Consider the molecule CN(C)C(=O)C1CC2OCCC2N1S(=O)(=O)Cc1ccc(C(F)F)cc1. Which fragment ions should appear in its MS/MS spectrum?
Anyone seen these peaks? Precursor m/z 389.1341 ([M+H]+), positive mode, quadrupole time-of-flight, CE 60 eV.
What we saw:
            MZ    Intensity %     annotation
        91.054             45          C7H7+
        94.065              2         C6H8N+
       101.039              5          C8H5+
       121.045              5         C8H6F+
       141.052            100        C8H7F2+
       234.110              2
Ion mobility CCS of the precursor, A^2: 176.9
